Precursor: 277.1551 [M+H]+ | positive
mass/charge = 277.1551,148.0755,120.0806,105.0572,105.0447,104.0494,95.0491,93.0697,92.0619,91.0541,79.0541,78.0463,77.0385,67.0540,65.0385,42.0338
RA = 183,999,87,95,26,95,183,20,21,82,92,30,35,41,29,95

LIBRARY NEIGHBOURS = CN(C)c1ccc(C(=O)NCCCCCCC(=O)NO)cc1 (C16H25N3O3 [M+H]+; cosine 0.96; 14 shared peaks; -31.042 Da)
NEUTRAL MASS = 276.1474
FORMULA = C15H20N2O3
FRAGMENTS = 148.0755 C9H10NO+, 95.0491 C6H7O+, 42.0338 C2H4N+
DIAGNOSTIC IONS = 77.0385 = phenyl
SMILES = CN(C)c1ccc(C(=O)N2CCC(C(=O)O)CC2)cc1
INSTRUMENT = Orbitrap ID-X, MSn scans merged into one pseudo-MS2
COLLISION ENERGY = merged NCE 20/30/40/60
